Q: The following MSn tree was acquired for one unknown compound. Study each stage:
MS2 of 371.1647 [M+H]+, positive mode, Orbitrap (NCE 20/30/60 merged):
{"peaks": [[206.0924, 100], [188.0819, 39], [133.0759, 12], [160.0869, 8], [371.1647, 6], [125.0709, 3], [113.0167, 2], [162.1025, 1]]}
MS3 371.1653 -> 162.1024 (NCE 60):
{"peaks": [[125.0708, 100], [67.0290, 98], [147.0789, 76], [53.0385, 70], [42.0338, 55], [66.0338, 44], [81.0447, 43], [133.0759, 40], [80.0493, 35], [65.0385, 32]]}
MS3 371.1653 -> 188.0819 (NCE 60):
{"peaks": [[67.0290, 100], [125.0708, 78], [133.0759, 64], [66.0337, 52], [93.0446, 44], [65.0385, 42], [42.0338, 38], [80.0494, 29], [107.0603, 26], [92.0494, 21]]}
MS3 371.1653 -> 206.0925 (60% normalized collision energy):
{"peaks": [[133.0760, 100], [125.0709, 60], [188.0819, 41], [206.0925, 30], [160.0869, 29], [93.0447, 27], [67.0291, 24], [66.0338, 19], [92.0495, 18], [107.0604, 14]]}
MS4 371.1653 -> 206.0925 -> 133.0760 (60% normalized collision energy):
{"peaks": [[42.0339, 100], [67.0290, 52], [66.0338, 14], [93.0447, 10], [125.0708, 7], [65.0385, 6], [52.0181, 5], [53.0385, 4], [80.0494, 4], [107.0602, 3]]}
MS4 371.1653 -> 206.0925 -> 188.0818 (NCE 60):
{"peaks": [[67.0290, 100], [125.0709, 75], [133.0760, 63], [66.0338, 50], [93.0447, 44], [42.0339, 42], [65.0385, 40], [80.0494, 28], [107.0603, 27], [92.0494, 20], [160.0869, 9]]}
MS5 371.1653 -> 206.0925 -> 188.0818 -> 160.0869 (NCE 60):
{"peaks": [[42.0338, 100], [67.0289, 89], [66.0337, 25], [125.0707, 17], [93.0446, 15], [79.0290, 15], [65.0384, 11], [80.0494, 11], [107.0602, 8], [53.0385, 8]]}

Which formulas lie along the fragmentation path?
C18H23N6OS+ -(C9H11N3OS)-> C9H12N3+
C18H23N6OS+ -(C8H13N3S)-> C10H10N3O+
Q: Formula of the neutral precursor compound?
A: C18H22N6OS
Q: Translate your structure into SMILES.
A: c1(N2CCC(NC(=O)c3c(C)nn4c(C)cc(C)nc34)CC2)nccs1
